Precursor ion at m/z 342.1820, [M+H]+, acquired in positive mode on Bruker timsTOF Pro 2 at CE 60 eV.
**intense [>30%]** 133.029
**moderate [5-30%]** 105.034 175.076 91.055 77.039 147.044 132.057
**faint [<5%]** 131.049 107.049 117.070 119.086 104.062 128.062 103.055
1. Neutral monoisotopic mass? 341.1739
2. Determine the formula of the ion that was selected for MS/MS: C19H24N3O3+
3. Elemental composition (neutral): C19H23N3O3
4. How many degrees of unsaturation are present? 10
5. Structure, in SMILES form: CCc1nc(C2CCCN2C(=O)c2cccc3c2OC(C)C3C)no1
